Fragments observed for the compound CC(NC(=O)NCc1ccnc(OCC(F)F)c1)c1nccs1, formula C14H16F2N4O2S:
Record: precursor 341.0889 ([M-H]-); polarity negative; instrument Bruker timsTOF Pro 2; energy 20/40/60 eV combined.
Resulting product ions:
peak_list = [(83.9919, 283), (93.0216, 75), (112.0513, 74), (118.0294, 27), (132.0441, 33), (132.0486, 33), (138.0344, 52), (153.0114, 66), (158.0420, 148), (172.0579, 86), (173.0356, 79), (187.0688, 101), (193.0420, 39), (204.0298, 98), (213.0477, 1000), (230.0751, 26), (256.0907, 310), (268.0912, 608), (307.1012, 171), (341.0887, 723)]
Collision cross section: 178.6
